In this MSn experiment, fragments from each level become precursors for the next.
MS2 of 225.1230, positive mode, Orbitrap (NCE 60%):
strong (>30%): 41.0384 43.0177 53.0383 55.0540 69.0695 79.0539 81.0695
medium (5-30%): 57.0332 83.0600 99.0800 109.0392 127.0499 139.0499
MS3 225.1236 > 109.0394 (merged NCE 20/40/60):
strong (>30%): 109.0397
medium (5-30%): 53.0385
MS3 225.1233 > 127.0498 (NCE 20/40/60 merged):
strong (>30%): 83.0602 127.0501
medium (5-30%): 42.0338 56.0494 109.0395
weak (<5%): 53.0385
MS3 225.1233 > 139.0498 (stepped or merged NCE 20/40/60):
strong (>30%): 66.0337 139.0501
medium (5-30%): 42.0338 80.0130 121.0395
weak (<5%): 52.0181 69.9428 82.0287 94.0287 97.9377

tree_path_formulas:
C11H17N2O3+ -(C6H12O2)-> C5H5N2O+
C11H17N2O3+ -(C6H10O)-> C5H7N2O2+
C11H17N2O3+ -(C5H10O)-> C6H7N2O2+
adduct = [M+H]+
formula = C11H16N2O3
smiles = Cc1c(C(=O)O)cnn1CC1CCOCC1
